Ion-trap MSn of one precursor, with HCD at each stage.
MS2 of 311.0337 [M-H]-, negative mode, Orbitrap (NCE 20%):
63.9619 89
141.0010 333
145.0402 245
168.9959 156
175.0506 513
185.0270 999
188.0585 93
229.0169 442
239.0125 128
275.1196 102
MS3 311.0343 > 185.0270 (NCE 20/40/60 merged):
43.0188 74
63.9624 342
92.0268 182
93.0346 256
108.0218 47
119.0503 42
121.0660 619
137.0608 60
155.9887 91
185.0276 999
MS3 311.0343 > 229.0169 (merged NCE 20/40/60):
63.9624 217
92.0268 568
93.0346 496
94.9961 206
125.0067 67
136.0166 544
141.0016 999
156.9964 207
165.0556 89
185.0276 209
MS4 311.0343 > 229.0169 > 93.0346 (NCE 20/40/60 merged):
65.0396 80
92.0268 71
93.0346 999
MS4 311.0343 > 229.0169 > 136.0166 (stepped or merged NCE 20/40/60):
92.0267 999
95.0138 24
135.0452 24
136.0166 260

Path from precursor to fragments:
C12H11N2O6S- -(C4H2N2O3)-> C8H9O3S-
C12H11N2O6S- -(C3H2N2O)-> C9H9O5S- -(C3H4O4S)-> C6H5O-
C12H11N2O6S- -(C3H2N2O)-> C9H9O5S- -(C2H5O2S)-> C7H4O3-
Based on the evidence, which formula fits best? C12H12N2O6S
What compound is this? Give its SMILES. CCOc1ccc(S(=O)(=O)Nc2cnoc2)cc1C(=O)O
